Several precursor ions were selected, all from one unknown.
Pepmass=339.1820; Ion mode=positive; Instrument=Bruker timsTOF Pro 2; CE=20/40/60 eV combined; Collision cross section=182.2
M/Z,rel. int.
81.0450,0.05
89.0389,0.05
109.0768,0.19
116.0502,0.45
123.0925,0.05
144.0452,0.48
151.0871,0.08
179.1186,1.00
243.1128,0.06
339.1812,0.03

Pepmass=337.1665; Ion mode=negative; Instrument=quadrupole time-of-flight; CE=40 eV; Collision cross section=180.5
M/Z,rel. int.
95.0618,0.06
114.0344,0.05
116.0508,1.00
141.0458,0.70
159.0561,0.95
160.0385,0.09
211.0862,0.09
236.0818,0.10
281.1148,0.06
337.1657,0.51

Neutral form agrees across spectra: 338.1747 from 339.1820 as [M+H]+; 338.1738 from 337.1665 as [M-H]-.
1. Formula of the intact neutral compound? C19H22N4O2
2. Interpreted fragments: from the [M-H]- precursor, 236.0818 C14H10N3O-; 211.0862 C13H11N2O-; 159.0561 C9H7N2O-; 141.0458 C9H5N2-; 116.0508 C8H6N-
3. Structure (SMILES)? CCn1cc(C2OCCCC2NC(=O)c2cccc3cc[nH]c23)cn1
4. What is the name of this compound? N-[(2R,3S)-2-(1-ethyl-1H-pyrazol-4-yl)oxan-3-yl]-1H-indole-7-carboxamide
